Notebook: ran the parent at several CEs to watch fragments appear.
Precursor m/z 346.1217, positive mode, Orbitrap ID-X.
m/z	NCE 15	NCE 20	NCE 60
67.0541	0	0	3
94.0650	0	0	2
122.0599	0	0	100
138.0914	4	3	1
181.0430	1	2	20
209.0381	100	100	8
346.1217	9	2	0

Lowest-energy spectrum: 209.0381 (C9H9N2O2S+) on top. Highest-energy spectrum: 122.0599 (C7H8NO+) on top.
Adduct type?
[M+H]+
Based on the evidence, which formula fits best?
C17H19N3O3S
Annotation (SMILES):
CCOc1ccc(NC(=O)CSc2nc(=O)c3c([nH]2)CCC3)cc1
